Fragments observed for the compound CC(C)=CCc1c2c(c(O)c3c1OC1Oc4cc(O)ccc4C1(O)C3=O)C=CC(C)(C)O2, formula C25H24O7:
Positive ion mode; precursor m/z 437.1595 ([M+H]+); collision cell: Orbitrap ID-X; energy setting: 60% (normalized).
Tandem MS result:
135.0808 55
159.0445 27
177.0190 19
189.0188 38
189.0552 28
195.0293 19
203.0711 18
205.0501 18
207.0295 18
213.0553 92
231.0659 100
249.0766 21
293.0453 36
329.0815 36
347.0919 34
365.1026 21
